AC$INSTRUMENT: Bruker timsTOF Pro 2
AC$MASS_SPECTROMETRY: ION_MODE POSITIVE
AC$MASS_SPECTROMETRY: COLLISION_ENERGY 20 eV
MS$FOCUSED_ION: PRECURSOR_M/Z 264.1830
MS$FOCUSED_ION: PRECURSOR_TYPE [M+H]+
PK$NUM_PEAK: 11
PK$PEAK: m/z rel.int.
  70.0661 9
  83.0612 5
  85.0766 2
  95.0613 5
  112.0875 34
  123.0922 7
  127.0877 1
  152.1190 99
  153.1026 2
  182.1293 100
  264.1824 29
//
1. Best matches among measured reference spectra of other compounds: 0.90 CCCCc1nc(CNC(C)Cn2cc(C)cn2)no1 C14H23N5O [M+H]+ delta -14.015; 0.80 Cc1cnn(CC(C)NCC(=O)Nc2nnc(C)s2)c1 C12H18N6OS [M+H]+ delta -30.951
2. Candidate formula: C13H21N5O
3. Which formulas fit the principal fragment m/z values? 182.1293 C9H16N3O+; 152.1190 C8H14N3+; 123.0922 C7H11N2+; 112.0875 C5H10N3+; 70.0661 C4H8N+
4. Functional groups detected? secondary amine; pyrazole
5. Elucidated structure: CCCc1nc(CNC(C)Cn2cc(C)cn2)no1
